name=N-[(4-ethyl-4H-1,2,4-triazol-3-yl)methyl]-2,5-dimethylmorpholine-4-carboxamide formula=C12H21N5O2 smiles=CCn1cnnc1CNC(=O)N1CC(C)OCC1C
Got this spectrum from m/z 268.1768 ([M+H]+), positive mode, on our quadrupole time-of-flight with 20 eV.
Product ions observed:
110.0715:7
116.1074:23
153.0778:100
268.1782:2
Ion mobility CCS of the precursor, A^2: 165.7
